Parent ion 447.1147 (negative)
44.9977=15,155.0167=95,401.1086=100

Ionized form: [M+HCOO]-
Neutral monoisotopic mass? 402.1162
Which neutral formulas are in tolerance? C18H27Cl2F3S (+0.6 ppm), C17H22O11 (+0.7 ppm), C19H19FN4O3S (+0.8 ppm), C25H20FO2P (-5.0 ppm); 91 CHNOPSFCl formulas within 5 ppm
Formula: C19H19FN4O3S
Major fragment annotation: 401.1086 C19H18FN4O3S-, 155.0167 C7H7O2S-
SMILES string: Cc1ccc(S(=O)(=O)CCC(=O)Nc2ncn(Cc3cccc(F)c3)n2)cc1
Instrument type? Orbitrap ID-X
Collision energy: NCE 20%
